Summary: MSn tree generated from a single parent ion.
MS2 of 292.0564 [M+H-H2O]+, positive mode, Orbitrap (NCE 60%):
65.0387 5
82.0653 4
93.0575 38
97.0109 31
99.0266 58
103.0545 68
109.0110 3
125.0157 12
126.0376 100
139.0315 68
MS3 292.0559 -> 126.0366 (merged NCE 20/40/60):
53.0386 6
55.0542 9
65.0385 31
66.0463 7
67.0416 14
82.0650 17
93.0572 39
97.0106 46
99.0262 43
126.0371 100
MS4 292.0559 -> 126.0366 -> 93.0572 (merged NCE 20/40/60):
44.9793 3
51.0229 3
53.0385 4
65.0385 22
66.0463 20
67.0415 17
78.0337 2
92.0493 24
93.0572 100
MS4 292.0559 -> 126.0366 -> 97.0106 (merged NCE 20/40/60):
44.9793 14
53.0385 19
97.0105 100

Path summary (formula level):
C15H15ClNOS+ -(C9H7ClO)-> C6H8NS+ -(HS)-> C6H7N+
C15H15ClNOS+ -(C9H7ClO)-> C6H8NS+ -(CH3N)-> C5H5S+
1. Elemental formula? C15H16ClNO2S
2. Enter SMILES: O=C(CCc1cccc(Cl)c1)NCC(O)c1cccs1
